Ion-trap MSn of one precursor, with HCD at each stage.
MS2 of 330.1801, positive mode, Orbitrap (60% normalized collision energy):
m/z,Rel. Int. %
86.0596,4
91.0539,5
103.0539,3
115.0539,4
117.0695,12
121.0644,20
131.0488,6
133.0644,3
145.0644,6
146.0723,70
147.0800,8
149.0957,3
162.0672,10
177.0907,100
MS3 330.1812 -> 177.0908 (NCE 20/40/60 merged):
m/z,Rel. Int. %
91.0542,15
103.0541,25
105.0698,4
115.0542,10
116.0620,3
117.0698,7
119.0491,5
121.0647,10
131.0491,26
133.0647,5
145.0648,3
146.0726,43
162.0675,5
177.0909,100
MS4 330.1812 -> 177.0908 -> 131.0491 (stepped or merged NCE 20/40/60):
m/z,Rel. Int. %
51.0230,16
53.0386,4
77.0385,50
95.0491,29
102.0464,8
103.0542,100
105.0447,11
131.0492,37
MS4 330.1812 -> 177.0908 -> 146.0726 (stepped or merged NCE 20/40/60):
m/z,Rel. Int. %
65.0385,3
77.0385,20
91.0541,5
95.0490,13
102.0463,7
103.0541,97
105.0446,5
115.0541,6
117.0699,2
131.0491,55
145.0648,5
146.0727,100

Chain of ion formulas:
C18H24N3O3+ -(C7H11N3O)-> C11H13O2+ -(C2H6O)-> C9H7O+
C18H24N3O3+ -(C7H11N3O)-> C11H13O2+ -(CH3O)-> C10H10O+
Adduct: [M+H]+
Formula: C18H23N3O3
Smiles: c1c2c(cc(OC)c1OC)C(NC(=O)CCCn1cccn1)CC2
